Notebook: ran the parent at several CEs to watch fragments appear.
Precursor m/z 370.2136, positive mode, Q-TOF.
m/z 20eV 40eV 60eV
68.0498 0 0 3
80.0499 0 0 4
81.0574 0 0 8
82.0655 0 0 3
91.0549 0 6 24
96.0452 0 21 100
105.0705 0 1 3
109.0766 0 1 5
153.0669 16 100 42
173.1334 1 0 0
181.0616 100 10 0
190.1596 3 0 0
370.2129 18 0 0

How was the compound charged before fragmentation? [M+H]+
Assign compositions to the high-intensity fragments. 181.0616 C8H9N2O3+, 153.0669 C7H9N2O2+, 91.0549 C7H7+
Based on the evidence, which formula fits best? C21H27N3O3
Canonical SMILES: Cc1cn(C)c(=O)n(CC(=O)NCC2(c3ccccc3)CCCCC2)c1=O
Name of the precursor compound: 2-(3,5-dimethyl-2,6-dioxo-1,2,3,6-tetrahydropyrimidin-1-yl)-N-[(1-phenylcyclohexyl)methyl]acetamide
